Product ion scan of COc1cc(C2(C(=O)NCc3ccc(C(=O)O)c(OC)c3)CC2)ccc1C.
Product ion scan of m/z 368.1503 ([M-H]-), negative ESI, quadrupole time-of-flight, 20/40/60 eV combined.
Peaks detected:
strong (>30%): 324.1607
medium (5-30%): 131.0868 146.0740 162.0537 309.1375
weak (<5%): 131.0510 132.0429 162.0577 368.1524
Collision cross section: 197.4
